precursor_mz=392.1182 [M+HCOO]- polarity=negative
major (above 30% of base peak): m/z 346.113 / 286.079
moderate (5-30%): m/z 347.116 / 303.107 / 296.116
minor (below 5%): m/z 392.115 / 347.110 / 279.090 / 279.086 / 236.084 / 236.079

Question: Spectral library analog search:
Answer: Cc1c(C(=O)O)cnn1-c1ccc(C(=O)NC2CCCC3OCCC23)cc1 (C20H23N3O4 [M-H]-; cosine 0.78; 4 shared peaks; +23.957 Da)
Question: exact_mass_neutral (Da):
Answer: 347.1194
Question: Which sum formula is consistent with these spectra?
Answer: C16H15F2N5O2
Question: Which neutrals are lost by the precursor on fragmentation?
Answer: CH2O2 (formic acid from the adduct) to 346.113
Question: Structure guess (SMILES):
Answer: N#Cc1cnc2ccc(OC(F)F)cc2c1N1CCC(NC(N)=O)C1
Question: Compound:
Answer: {1-[3-cyano-6-(difluoromethoxy)quinolin-4-yl]pyrrolidin-3-yl}urea
Question: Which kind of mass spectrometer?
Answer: Bruker timsTOF Pro 2
Question: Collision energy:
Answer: 20 eV
Question: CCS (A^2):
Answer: 182.9
